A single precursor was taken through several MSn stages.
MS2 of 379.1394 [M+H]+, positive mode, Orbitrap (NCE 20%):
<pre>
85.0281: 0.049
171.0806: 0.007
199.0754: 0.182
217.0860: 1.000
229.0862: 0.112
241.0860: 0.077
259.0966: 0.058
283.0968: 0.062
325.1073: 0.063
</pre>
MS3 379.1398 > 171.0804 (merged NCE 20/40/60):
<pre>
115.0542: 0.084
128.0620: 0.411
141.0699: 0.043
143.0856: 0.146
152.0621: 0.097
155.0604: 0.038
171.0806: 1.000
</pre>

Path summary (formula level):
C19H23O8+ -(C7H12O7)-> C12H11O+
formula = C19H22O8
class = Organooxygen compounds / Carbohydrates and carbohydrate conjugates
smiles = O=C(C)c1c(C)cc2cccc(O)c2c1OC1OC(CO)C(O)C(O)C1O
